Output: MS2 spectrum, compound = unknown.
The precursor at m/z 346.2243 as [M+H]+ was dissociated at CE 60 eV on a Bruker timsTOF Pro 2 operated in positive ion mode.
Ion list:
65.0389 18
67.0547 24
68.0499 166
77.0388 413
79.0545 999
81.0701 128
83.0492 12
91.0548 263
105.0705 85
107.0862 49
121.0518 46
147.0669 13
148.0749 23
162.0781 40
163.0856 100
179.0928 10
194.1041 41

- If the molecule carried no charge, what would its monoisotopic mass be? 345.2165
- Fragmentation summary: 194.1041 C8H12N5O+; 121.0518 C5H5N4+; 107.0862 C8H11+; 105.0705 C8H9+; 91.0548 C7H7+; 81.0701 C6H9+; 79.0545 C6H7+; 77.0388 C6H5+
- Identify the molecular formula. C18H27N5O2
- Tentative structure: CCOC1CC(N(C)c2cc(COC)nc3ncnn23)C12CCCC2
